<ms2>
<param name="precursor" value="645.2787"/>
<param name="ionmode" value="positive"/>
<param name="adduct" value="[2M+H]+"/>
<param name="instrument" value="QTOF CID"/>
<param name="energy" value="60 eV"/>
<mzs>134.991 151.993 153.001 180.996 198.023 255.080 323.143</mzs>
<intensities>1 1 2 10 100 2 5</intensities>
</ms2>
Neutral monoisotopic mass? 322.1351. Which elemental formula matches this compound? C16H22N2O3S. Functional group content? amide, sulfonamide, benzene ring. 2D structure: C1(N(C(=O)c2cc(C)ccc2S(N)(=O)=O)C(C)C2CC2)CC1.
